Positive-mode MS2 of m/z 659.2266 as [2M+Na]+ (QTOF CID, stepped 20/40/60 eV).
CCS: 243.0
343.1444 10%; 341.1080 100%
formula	C14H17F3N2O3
